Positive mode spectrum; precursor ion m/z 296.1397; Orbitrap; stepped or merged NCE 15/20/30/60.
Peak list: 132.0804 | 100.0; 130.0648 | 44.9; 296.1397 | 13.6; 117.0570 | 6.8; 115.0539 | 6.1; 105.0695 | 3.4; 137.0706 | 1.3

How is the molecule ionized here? [M+H]+. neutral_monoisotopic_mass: 295.1321. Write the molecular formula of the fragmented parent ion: C17H18N3O2+. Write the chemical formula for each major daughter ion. 132.0804 C9H10N+; 130.0648 C9H8N+; 117.0570 C8H7N+; 115.0539 C9H7+; 105.0695 C8H9+. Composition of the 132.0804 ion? C9H10N+. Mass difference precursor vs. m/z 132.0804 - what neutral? C8H8N2O2. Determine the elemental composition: C17H17N3O2. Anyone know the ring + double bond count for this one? 11. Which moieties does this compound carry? amide; secondary amine; benzene ring. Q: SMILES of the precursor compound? NC(=O)c1ccc(NC(=O)C2Cc3ccccc3CN2)cc1.
